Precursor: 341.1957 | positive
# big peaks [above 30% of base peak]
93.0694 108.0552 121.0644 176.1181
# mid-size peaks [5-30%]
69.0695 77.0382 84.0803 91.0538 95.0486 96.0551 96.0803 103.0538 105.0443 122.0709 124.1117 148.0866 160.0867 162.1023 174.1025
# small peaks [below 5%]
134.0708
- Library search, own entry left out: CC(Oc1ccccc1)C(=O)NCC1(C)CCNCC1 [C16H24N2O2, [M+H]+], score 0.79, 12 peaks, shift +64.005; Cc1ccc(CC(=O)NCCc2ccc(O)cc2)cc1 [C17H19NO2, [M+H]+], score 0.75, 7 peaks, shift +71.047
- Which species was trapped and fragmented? [M+H]+
- Formula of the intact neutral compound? C19H24N4O2
- Which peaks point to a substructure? 77.0382 = phenyl
- Any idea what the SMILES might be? CC(Oc1ccccc1)C(=O)NCC1CCN(c2cnccn2)CC1
- Instrument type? Orbitrap ID-X
- Energy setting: 60% (normalized)
